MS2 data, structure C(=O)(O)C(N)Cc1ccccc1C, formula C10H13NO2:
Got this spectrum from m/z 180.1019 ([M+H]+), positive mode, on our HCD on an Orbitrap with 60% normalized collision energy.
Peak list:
134.0970	0.13 [C9H12N+]
119.0734	0.58 [C8H9N+]
118.0656	0.30 [C8H8N+]
117.0703	0.64 [C9H9+]
116.0624	0.06 [C9H8+]
115.0546	0.97 [C9H7+]
107.0859	0.05 [C8H11+]
105.0703	0.30 [C8H9+]
104.0498	0.02
103.0546	0.03 [C8H7+]
95.0494	0.16
93.0702	0.23 [C7H9+]
91.0545	1.00 [C7H7+]
79.0544	0.05 [C6H7+]
77.0387	0.09 [C6H5+]
65.0387	0.04
